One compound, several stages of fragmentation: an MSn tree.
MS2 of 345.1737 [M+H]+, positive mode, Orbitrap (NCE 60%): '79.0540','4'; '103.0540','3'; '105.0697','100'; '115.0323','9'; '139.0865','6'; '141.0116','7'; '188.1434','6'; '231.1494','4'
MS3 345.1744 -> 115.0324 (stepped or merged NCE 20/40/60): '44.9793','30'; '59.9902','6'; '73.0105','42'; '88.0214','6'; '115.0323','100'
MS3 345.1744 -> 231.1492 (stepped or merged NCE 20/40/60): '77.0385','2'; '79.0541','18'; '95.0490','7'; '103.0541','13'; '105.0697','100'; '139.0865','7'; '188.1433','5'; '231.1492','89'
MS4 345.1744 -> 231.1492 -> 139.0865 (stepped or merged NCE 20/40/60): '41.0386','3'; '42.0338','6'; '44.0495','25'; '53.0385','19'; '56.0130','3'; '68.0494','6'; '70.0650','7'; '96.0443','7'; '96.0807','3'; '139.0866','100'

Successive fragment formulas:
C18H25N4OS+ -(C14H18N2O)-> C4H7N2S+
C18H25N4OS+ -(C4H6N2S)-> C14H19N2O+ -(C7H8)-> C7H11N2O+
FORMULA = C18H24N4OS
SMILES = Cc1cnc(NC(=O)NC2CCN(CCc3ccccc3)CC2)s1
